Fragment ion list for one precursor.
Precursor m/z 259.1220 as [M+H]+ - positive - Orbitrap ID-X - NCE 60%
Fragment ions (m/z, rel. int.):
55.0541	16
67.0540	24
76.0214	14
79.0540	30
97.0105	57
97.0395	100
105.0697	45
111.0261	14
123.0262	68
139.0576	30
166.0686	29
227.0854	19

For [M+H]+ the neutral molecule weighs 259.1220 - 1.0073 = 258.1147.
Searched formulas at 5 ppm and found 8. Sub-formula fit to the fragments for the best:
C10H18N4O2S -1.3 ppm, 100%
C8H12F2N8 -2.2 ppm, 30%
C7H16F2N4O4 +3.0 ppm, 14%
C18H14N2 -3.8 ppm, 30%
C12H19ClN2O2 +4.7 ppm, 48%
Note: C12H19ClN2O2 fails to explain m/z 123.0262, but C10H18N4O2S accounts for it as C7H7S+.
Given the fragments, C10H18N4O2S is the most plausible formula (-1.3 ppm; RDBE 4).
Fragment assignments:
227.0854 C10H15N2O2S+, loss of H4N2
166.0686 C9H12NS+, loss of CH7N3O2
139.0576 C8H11S+, loss of C2H8N4O2
123.0262 C7H7S+, loss of C3H12N4O2
97.0395 C4H5N2O+, loss of C6H14N2OS
97.0105 C5H5S+, loss of C5H14N4O2
79.0540 C6H7+, loss of C4H12N4O2S
67.0540 C5H7+, loss of C5H12N4O2S
55.0541 C4H7+, loss of C6H12N4O2S
Assign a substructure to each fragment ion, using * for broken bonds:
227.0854 *C(=O)CCCCC1SCC2NC(=O)NC21
97.0395 *CC1NC(=O)NC1*
55.0541 *CCCC*
Record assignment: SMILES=NNC(=O)CCCCC1SCC2NC(=O)NC21; formula=C10H18N4O2S
Structural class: Organoheterocyclic compounds / Biotin and derivatives
